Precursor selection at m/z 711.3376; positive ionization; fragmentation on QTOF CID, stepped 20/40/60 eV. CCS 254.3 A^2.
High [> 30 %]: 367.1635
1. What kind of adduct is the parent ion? [2M+Na]+
2. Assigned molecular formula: C19H24N2O4
3. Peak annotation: 367.1635 C19H24N2NaO4+
